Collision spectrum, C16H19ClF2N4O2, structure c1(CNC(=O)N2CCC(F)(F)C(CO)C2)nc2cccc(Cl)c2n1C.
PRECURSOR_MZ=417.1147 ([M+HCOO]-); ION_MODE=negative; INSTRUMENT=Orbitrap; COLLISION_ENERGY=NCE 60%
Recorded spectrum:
**LARGE (> 30 %)** 165.0226
**MEDIUM (5–30 %)** 44.9981 / 80.0507 / 92.0507 / 110.0414 / 209.0125 / 220.0285
**SMALL (≤ 5 %)** 41.9985 / 106.0300 / 110.0613 / 130.0676 / 135.0566
